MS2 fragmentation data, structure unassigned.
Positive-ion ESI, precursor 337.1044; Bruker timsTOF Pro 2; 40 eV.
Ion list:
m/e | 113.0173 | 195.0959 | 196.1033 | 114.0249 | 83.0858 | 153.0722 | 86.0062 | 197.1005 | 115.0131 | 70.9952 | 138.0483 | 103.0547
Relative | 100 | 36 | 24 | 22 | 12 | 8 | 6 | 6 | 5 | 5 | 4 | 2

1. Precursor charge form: [M+H]+
2. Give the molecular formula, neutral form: C16H20N2O2S2
3. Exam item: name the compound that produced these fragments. 4-[(benzenesulfonyl)methyl]-N-cyclohexyl-1,3-thiazol-2-amine
4. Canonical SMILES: c1sc(NC2CCCCC2)nc1CS(=O)(=O)c1ccccc1
